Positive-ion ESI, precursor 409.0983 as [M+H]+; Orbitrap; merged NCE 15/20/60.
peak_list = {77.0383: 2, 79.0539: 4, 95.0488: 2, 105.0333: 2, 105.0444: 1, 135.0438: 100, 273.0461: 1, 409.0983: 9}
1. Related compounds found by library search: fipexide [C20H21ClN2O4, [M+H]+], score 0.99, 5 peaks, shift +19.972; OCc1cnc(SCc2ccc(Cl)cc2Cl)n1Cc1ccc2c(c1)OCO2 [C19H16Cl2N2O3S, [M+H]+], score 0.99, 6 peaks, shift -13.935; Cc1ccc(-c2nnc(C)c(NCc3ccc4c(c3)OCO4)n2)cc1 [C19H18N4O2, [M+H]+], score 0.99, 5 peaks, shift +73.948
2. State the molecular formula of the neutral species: C19H21ClN2O4S
3. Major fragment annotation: 135.0438 C8H7O2+, 79.0539 C6H7+
4. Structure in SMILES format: O=S(=O)(Cc1ccccc1Cl)N1CCN(Cc2ccc3c(c2)OCO3)CC1
